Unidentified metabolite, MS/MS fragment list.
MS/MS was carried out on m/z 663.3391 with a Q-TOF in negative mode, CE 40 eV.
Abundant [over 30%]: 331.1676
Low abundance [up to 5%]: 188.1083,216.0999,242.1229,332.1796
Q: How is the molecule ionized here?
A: [2M-H]-
Q: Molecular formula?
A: C18H24N2O4
Q: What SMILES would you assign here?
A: Cc1ccccc1C1CC1C(=O)N1CC(O)C(N(C)CC(=O)O)C1
